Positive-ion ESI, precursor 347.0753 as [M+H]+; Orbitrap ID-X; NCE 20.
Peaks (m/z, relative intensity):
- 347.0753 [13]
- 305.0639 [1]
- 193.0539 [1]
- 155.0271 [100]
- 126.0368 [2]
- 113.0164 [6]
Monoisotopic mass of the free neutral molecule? 346.0671
Identify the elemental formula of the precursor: C14H15N6OS2+
Identify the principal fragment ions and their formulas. 155.0271 C6H7N2OS+; 113.0164 C4H5N2S+
Write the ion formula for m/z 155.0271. C6H7N2OS+
Which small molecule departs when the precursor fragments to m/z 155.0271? C8H8N4S
Composition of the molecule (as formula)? C14H14N6OS2
How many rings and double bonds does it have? 11
Functional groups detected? amide, thioether, pyridine, thiazole
Identify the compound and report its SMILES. CC(=O)Nc1nc(CSc2nnc(-c3ccncc3)n2C)cs1
